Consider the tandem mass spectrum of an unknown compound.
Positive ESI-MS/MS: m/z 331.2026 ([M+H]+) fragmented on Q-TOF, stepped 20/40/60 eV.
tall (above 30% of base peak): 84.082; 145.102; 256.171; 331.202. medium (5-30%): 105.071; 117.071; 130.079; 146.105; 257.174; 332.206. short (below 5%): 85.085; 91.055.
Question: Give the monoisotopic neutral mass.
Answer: 330.1943
Question: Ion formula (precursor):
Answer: C19H27N2O3+
Question: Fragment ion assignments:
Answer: 256.171 C17H22NO+, 145.102 C11H13+, 130.079 C10H10+, 117.071 C9H9+, 105.071 C8H9+, 91.055 C7H7+, 84.082 C5H10N+
Question: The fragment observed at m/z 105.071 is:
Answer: C8H9+
Question: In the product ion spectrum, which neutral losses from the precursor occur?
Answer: C2H5NO2 (glycine) to 256.171
Question: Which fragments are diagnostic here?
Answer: 91.055 = benzyl/tropylium
Question: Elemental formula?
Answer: C19H26N2O3
Question: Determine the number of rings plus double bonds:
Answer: 8
Question: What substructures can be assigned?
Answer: carboxylic acid, amide, secondary amine, benzene ring, pyrrolidine
Question: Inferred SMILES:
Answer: CC1(NCC(=O)O)CCN(C(=O)Cc2ccc3c(c2)CCCC3)C1
